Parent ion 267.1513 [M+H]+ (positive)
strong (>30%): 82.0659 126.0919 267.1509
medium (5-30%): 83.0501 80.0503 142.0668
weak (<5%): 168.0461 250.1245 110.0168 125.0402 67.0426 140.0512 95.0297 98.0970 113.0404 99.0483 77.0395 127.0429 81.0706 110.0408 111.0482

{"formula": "C14H19FN2O2", "fragments": "250.1245 C14H17FNO2+; 168.0461 C8H7FNO2+; 142.0668 C7H9FNO+; 126.0919 C7H12NO+; 125.0402 C7H6FO+; 110.0168 C6H3FO+; 83.0501 C5H7O+; 82.0659 C5H8N+", "smiles": "COc1cc(F)cc(NC(=O)CC2CCNCC2)c1", "instrument": "Bruker timsTOF Pro 2", "collision_energy": "20/40/60 eV combined", "ccs": "168.0"}
